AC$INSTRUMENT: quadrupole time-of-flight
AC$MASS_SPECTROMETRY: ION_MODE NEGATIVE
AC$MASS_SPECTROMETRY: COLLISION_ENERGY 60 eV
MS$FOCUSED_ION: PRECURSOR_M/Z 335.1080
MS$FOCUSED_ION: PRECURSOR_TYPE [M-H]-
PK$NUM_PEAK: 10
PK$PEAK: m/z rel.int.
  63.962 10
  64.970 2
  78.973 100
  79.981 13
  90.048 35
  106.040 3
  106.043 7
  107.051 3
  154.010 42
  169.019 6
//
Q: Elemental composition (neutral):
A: C16H20N2O4S
Q: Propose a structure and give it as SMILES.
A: Cc1oc(C)c(C(=O)NCCc2ccc(S(N)(=O)=O)cc2)c1C
